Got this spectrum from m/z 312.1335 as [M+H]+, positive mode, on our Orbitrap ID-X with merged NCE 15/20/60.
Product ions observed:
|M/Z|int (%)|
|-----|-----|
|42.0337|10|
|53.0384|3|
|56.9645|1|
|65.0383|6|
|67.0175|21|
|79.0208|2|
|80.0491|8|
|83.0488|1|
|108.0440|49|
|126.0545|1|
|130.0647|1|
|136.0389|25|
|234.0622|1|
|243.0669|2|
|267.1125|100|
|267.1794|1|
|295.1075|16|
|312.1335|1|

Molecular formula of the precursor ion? C17H18N3O3+
Assign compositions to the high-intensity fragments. 295.1075 C17H15N2O3+, 267.1125 C16H15N2O2+, 136.0389 C7H6NO2+, 108.0440 C6H6NO+, 80.0491 C5H6N+, 42.0337 C2H4N+
Suggest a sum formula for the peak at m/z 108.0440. C6H6NO+
What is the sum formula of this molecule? C17H17N3O3
Proper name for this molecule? (3S)-2-(2-hydroxy-6-methylpyridine-4-carbonyl)-1,2,3,4-tetrahydroisoquinoline-3-carboxamide
Structure, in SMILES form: Cc1cc(C(=O)N2Cc3ccccc3CC2C(N)=O)cc(=O)[nH]1
